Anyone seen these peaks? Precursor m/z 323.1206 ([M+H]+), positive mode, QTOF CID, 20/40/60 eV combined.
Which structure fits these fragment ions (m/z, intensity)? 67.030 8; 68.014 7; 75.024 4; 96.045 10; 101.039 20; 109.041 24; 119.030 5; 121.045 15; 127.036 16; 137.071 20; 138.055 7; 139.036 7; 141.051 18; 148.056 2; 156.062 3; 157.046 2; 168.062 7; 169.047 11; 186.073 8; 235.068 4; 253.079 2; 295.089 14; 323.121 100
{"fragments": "295.089 C14H13F2N2O3+; 141.051 C8H7F2+; 137.071 C7H9N2O+; 127.036 C7H5F2+; 121.045 C8H6F+", "formula": "C16H16F2N2O3", "groups": "amide, benzene ring, aryl fluoride", "smiles": "CCc1noc(C)c1C(=O)NC1(c2c(F)cccc2F)COC1"}
